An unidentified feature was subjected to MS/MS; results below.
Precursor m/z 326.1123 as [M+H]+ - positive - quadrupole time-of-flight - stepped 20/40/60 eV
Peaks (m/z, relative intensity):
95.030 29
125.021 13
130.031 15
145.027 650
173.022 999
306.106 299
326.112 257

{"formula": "C15H14F3N3O2", "smiles": "Cc1noc(C2CCN(C(=O)c3ccccc3C(F)(F)F)C2)n1"}
